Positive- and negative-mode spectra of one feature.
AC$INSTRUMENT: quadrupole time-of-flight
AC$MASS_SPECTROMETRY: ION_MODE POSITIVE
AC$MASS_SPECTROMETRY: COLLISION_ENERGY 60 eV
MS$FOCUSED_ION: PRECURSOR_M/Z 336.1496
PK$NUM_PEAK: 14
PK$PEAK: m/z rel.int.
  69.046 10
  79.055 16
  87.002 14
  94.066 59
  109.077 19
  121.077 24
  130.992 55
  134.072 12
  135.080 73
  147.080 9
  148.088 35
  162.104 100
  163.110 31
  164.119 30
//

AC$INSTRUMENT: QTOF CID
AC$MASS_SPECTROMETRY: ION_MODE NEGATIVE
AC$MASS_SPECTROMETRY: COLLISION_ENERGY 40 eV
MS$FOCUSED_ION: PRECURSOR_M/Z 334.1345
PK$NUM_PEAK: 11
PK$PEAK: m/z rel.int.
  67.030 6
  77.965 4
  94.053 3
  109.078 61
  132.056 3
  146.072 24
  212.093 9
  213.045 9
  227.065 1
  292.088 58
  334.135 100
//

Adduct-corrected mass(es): 335.1423 from 336.1496 as [M+H]+; 335.1418 from 334.1345 as [M-H]-.
- What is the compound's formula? C15H21N5O2S
- What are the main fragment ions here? from the [M-H]- precursor, 292.088 C12H14N5O2S-, 146.072 C8H8N3-, 109.078 C6H9N2-, 77.965 NO2S-, 67.030 C3H3N2-
- 2D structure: Cc1nc(NS(=O)(=O)c2cn(C(C)C)cn2)nc2c1CCCC2
- Chemical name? N-(4-methyl-5,6,7,8-tetrahydroquinazolin-2-yl)-1-(propan-2-yl)-1H-imidazole-4-sulfonamide
